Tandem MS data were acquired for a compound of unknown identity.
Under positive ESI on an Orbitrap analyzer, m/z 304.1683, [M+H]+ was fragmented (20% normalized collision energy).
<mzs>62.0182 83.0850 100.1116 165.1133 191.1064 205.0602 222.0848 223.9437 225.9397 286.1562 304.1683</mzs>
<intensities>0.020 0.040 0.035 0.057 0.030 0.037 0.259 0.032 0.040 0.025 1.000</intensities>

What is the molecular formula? C14H18FN7. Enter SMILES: CCNc1ccnc(N2CCN(c3ncc(F)cn3)CC2)n1.
